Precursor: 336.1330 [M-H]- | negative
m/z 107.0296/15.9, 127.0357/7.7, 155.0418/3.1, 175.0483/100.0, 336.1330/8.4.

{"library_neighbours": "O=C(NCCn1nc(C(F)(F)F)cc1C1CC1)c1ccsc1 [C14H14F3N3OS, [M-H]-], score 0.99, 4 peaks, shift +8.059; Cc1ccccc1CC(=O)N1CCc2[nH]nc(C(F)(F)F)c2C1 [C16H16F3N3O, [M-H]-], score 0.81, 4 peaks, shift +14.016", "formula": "C17H18F3N3O", "smiles": "FC(F)(F)c1cc(C2CC2)n(CCNC(=O)c2ccccc2C)n1", "instrument": "Orbitrap ID-X", "collision_energy": "NCE 20/30/60 merged"}
